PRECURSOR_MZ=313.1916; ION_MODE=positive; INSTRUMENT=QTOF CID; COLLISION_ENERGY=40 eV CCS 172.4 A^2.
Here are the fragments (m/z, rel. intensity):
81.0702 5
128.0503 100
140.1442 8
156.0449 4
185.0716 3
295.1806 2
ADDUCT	[M+H]+
FORMULA	C19H24N2O2
SMILES	CC(C)CC1(CO)CCCN1C(=O)c1nccc2ccccc12
